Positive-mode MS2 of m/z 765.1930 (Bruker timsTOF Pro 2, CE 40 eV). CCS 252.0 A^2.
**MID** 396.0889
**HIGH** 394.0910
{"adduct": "[2M+Na]+", "formula": "C17H17ClF3N3O"}
